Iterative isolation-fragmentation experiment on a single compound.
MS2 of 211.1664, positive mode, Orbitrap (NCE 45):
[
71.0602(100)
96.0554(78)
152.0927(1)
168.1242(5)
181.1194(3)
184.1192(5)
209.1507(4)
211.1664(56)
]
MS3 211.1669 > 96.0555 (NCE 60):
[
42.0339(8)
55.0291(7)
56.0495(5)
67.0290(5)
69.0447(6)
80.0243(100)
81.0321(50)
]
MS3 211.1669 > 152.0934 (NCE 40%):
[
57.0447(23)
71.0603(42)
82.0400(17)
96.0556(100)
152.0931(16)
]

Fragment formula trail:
C9H19N6+ -(C3H9N)-> C6H10N5+
{"adduct": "[M+H]+", "formula": "C9H18N6", "smiles": "CN(C)c1nc(N(C)C)nc(N(C)C)n1", "name": "altretamine"}
